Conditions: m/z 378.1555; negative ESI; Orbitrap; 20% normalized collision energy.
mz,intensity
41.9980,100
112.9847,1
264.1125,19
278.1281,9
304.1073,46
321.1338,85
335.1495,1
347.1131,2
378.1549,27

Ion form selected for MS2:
[M-H]-
Formula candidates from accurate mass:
C15H30ClN5S2 (-0.9 ppm), C13H26FN7OS2 (+0.9 ppm), C18H23F2N5S (-3.8 ppm), C20H21N5O3 (-4.4 ppm); 38 CHNOPSFCl formulas within 5 ppm
Suggest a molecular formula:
C20H21N5O3
What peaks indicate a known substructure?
41.9980 = cyanate
Suggested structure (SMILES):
CNC(=O)NC(=O)Cn1c2c(c(=O)n3nc(-c4cccc(C)c4)cc13)CCC2
